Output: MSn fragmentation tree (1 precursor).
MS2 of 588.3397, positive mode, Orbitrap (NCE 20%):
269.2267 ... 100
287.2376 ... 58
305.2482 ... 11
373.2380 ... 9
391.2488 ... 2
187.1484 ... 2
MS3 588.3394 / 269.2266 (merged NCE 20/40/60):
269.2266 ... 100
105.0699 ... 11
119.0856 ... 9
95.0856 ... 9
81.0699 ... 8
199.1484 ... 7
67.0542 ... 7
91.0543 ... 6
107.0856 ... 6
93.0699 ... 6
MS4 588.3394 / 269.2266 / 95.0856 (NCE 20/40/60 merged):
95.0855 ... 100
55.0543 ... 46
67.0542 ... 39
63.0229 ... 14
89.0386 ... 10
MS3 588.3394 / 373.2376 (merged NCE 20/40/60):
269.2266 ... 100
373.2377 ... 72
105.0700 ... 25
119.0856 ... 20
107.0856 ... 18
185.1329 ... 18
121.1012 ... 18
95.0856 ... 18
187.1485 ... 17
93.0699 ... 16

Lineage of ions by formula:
C29H50NO11+, minus C9H21NO11 gives C20H29+, minus C13H18 gives C7H11+
C29H50NO11+, minus C6H17NO7 gives C23H33O4+
1. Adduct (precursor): [M+NH4]+
2. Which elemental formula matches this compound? C29H46O11
3. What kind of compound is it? Lipids and lipid-like molecules > Prenol lipids > Terpene glycosides
4. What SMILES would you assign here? C=C1C(OC2OC(CO)C(O)C(O)C2O)CC2C(C)(C)C(O)CCC2(C)C1CCC(C)=CCOC(=O)CC(=O)O
